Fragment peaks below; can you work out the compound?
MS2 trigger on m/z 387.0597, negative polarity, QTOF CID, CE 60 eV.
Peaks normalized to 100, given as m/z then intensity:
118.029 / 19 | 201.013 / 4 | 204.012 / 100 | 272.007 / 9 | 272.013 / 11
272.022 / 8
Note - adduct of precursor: [M-H]-. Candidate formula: C17H16N4O3S2. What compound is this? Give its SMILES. O1COc2ccc(-c3ncc(C(=O)Nc4nnc(C(C)(C)C)s4)s3)cc21. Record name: 2-(1,3-dioxaindan-5-yl)-N-(5-tert-butyl-1,3,4-thiadiazol-2-yl)-1,3-thiazole-5-carboxamide.
